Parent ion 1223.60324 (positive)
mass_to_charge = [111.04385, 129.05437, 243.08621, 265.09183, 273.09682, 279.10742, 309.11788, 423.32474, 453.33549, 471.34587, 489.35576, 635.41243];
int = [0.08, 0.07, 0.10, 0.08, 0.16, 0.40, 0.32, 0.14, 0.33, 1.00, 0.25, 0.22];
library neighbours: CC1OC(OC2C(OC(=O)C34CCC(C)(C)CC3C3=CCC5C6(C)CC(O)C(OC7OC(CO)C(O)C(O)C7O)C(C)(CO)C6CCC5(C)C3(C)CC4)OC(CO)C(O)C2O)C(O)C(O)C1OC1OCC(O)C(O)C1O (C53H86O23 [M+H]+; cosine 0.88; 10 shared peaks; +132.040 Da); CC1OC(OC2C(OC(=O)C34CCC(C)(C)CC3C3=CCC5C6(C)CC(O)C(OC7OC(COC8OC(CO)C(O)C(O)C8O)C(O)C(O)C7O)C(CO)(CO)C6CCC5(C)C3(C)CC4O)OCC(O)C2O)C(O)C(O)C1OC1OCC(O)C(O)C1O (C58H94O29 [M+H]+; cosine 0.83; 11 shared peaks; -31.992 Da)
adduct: [M+H]+
neutral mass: 1222.5982
formula: C58H94O27
precursor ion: C58H95O27+
class: Lipids and lipid-like molecules / Prenol lipids
np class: Terpenoids; Triterpenoids
name: Polygalasaponin V
smiles: CC1OC(OC2C(OC(=O)C34CCC(C)(C)CC3C3=CCC5C6(C)CC(O)C(OC7OC(CO)C(O)C(O)C7O)C(C)(CO)C6CCC5(C)C3(C)CC4)OC(CO)C(O)C2O)C(O)C(OC2OCC(O)(CO)C2O)C1OC1OCC(O)C(O)C1O
reported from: Polygala japonica
instrument: Orbitrap ID-X
collision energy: NCE 15%
